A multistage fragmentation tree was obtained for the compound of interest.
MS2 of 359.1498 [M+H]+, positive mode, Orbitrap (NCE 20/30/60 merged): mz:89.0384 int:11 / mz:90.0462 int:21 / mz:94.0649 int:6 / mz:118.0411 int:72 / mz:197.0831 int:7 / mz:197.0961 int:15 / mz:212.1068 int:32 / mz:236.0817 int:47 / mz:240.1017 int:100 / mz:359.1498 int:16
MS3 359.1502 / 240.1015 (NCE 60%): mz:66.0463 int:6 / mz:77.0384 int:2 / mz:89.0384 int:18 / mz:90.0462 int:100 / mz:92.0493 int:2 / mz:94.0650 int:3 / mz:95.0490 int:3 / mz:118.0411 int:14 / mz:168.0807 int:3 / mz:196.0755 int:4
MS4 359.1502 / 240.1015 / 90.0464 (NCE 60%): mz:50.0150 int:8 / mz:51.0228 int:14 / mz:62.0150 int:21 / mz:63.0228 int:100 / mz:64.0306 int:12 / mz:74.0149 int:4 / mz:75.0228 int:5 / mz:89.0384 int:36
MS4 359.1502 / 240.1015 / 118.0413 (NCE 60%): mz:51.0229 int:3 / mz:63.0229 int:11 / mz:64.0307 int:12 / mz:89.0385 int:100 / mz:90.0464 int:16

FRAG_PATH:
C21H19N4O2+, minus C6H5N3 gives C15H14NO2+, minus C8H8NO2 gives C7H6+
C21H19N4O2+, minus C6H5N3 gives C15H14NO2+, minus C7H8NO gives C8H6O+
Proposed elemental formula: C21H18N4O2. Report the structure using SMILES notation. COc1ccccc1NC(=O)c1ccc(Cn2nnc3ccccc32)cc1.
